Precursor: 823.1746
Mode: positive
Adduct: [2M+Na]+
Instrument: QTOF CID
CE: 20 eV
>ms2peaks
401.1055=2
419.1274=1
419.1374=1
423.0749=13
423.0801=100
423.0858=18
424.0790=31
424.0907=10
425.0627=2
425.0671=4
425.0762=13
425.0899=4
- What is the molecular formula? C20H20N2O3S2
